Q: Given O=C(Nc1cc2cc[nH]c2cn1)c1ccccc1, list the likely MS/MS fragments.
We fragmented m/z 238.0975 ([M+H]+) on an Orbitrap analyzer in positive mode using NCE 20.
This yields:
tall, over 30%: 220.087 [C14H10N3+], 238.098 [C14H12N3O+]. medium, 5 to 30%: 105.033 [C7H5O+], 135.055.
